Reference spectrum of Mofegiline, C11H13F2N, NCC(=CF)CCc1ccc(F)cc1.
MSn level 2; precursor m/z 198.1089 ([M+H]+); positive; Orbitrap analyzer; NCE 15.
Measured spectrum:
strong (>30%): 161.076 [C11H10F+] 181.082 [C11H11F2+]
medium (5-30%): 135.061 198.109 [C11H14F2N+]
weak (<5%): 146.053 [C10H7F+]
